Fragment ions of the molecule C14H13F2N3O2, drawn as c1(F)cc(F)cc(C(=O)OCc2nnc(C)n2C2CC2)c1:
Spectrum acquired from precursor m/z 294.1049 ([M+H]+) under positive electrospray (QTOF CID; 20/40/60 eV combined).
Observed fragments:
# Minor [below 5%]
68.0501 78.0345 96.0560
# Moderate [5-30%]
113.0203 141.0162
# Major [above 30% of base peak]
136.0876 294.1056
Ion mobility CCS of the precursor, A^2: 166.3
